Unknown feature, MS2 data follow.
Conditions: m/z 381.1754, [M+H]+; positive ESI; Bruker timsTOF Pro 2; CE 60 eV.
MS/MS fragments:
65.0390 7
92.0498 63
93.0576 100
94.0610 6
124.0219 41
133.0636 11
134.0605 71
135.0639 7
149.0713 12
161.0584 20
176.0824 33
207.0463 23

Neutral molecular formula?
C21H24N4OS
Give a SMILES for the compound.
COc1ccc(-c2nnc(SCc3cccnc3)n2C2CCCCC2)cc1
Identify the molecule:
3-({[4-cyclohexyl-5-(4-methoxyphenyl)-4H-1,2,4-triazol-3-yl]sulfanyl}methyl)pyridine
